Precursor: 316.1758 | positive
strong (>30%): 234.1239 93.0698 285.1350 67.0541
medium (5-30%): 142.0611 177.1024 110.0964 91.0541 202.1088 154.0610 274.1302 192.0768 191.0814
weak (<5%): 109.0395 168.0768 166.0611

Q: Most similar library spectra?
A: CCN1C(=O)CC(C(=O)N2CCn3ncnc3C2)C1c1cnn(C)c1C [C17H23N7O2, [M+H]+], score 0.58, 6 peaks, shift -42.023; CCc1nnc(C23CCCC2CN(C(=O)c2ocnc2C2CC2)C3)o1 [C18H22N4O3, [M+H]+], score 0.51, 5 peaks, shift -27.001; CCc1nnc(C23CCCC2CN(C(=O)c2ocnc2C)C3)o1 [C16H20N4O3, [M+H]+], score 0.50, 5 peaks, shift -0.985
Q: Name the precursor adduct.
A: [M+H]+
Q: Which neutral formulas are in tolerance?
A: C11H21F4N5O (+1.0 ppm), C16H29NOS2 (-1.7 ppm), C16H21N5O2 (-3.2 ppm); 13 CHNOPSFCl formulas within 5 ppm
Q: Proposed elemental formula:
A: C16H21N5O2
Q: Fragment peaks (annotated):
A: 285.1350 C15H17N4O2+; 234.1239 C12H16N3O2+; 142.0611 C5H8N3O2+; 93.0698 C7H9+; 67.0541 C5H7+
Q: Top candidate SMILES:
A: Cc1cnn(C2CC3CCC(C2)N3c2cc(=O)n(C)c(=O)[nH]2)c1
Q: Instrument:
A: Orbitrap ID-X
Q: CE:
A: NCE 45%
